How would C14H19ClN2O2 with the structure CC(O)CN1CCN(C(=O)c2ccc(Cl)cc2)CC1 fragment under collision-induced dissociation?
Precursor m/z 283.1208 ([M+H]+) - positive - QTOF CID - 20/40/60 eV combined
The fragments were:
major (> 30 %): 111.001 [C6H4Cl+] 138.996 [C7H4ClO+] 283.121 [C14H20ClN2O2+]. moderate (5–30 %): 75.024 [C6H3+] 127.124 [C7H15N2+] 182.038 [C9H9ClNO+] 208.053 [C11H11ClNO+] 240.080 [C12H15ClNO2+] 265.111 [C14H18ClN2O+]. minor (≤ 5 %): 74.017 [C6H2+] 197.037.
